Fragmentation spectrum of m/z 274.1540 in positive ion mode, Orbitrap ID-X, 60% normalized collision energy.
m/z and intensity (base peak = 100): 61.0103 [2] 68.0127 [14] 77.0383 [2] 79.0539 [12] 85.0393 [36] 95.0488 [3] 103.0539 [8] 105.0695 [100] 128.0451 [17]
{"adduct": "[M+H]+", "neutral_mass": "273.1477", "formula": "C15H19N3O2", "rdbe": "8", "name": "Mavacamten", "smiles": "CC(Nc1cc(=O)n(C(C)C)c(=O)[nH]1)c1ccccc1"}
